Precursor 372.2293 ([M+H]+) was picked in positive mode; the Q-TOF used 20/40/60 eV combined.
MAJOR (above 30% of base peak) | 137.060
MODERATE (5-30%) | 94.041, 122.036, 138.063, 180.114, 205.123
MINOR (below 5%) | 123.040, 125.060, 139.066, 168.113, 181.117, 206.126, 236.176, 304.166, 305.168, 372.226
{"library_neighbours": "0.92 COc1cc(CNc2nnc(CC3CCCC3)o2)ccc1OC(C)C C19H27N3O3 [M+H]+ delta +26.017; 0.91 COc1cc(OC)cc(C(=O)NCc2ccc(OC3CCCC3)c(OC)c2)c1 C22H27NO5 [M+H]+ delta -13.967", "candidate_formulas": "C15H35Cl2N5O (+0.4 ppm), C21H29N3O3 (+3.0 ppm), C26H29NO (-7.8 ppm), C15H34FN3O4S (-9.1 ppm); 42 CHNOPSFCl formulas within 10 ppm", "formula": "C21H29N3O3", "precursor_ion": "C21H30N3O3+", "rdbe": "9", "smiles": "COc1cc(CNC(=O)NC2CCCCC2C#N)ccc1OC1CCCC1"}
